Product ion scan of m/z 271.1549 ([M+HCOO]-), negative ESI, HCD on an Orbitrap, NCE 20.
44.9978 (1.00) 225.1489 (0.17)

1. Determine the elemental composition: C13H22O3
2. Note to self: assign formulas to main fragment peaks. 225.1489 C13H21O3-
3. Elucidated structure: CC1=CC(=O)CC(C)(C)C1(O)CCC(C)O
4. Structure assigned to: Dihydrovomifoliol
